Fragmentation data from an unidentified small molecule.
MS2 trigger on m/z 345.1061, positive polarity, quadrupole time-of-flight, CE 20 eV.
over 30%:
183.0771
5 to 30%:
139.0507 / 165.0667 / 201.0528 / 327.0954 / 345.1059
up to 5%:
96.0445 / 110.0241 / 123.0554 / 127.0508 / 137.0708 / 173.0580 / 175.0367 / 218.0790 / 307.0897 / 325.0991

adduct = [M+H]+
neutral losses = H2O (water) to 327.0954
formula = C15H15F3N2O4
smiles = Cc1cc(C(=O)NCC(O)COc2ccc(C(F)(F)F)cc2)no1
name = N-{2-hydroxy-3-[4-(trifluoromethyl)phenoxy]propyl}-5-methyl-1,2-oxazole-3-carboxamide
